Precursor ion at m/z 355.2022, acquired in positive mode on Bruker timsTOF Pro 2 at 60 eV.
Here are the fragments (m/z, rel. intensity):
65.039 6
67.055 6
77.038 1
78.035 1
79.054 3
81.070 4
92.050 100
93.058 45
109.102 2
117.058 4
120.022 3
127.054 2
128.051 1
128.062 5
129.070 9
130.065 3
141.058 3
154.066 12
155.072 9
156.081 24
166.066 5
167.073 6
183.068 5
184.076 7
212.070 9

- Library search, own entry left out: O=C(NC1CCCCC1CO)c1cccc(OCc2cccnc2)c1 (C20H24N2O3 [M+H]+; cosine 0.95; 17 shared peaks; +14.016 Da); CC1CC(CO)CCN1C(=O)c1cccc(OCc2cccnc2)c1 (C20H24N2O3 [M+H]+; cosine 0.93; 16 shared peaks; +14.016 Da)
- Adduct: [M+H]+
- What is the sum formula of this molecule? C21H26N2O3
- Functional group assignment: amide; benzene ring; pyridine
- Any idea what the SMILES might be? O(Cc1cccnc1)c1cccc(C(=O)NC2CCOC(C(C)C)C2)c1
